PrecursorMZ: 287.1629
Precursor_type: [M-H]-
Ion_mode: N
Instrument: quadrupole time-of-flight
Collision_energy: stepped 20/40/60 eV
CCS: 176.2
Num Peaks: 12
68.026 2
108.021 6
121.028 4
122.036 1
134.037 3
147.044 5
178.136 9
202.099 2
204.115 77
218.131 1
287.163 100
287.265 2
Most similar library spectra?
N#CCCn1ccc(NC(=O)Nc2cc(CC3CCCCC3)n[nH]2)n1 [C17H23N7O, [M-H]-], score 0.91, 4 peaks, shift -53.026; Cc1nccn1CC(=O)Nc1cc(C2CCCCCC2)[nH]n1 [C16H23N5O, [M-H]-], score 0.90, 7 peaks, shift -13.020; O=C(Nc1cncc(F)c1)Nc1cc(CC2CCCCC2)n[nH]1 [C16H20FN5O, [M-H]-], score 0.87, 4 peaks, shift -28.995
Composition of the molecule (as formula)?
C14H20N6O
Calculated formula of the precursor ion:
C14H19N6O-
Interpreted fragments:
204.115 C11H14N3O-; 178.136 C10H16N3-; 108.021 C4H2N3O-
Name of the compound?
N-(5-cycloheptyl-1H-pyrazol-3-yl)-2-(1H-1,2,4-triazol-1-yl)acetamide
Assigned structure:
O=C(Cn1cncn1)Nc1cc(C2CCCCCC2)[nH]n1
